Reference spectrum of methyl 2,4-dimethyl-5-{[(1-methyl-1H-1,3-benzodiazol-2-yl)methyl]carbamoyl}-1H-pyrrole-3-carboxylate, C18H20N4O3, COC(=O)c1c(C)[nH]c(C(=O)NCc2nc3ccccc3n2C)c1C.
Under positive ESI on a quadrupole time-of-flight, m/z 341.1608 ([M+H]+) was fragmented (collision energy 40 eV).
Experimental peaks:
strong (>30%): 145.077 [C9H9N2+]
medium (5-30%): 180.066 [C9H10NO3+] 162.104 [C9H12N3+] 188.083 [C10H10N3O+]
weak (<5%): 120.045 [C7H6NO+] 148.040 [C8H6NO2+]
